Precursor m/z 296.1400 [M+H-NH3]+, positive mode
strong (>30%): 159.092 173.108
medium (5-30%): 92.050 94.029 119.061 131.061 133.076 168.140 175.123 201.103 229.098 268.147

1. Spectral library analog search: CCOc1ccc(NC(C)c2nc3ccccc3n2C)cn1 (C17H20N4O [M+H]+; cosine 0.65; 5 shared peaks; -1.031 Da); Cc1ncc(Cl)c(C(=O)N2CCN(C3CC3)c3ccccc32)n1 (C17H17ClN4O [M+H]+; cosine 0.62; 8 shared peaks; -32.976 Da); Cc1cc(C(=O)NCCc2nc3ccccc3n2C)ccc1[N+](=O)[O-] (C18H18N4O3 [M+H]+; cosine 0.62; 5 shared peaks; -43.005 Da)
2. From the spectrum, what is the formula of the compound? C17H20N4O2
3. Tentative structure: C1CCCCN1c1cc(NC(=O)c2ccc[nH]2)ccc1C(N)=O
4. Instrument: Bruker timsTOF Pro 2
5. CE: 40 eV
6. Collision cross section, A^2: 174.1
